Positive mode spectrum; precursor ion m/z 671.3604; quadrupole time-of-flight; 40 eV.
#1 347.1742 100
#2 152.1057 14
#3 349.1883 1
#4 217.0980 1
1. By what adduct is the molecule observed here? [2M+Na]+
2. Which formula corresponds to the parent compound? C17H25FN2O3
3. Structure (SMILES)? COc1cc(C(C)NC(=O)N2CCCC2C(C)(C)O)ccc1F
